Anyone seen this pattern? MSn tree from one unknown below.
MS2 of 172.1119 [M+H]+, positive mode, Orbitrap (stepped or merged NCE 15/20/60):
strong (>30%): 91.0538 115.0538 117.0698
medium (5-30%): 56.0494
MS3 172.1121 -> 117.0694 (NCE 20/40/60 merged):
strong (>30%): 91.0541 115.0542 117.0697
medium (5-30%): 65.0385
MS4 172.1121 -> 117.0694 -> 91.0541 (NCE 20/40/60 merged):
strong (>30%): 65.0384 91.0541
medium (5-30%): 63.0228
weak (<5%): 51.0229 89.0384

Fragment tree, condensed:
C12H14N+ -(C3H5N)-> C9H9+ -(C2H2)-> C7H7+
{"formula": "C12H13N", "smiles": "C#CCNC1CCc2ccccc21", "name": "rasagiline"}
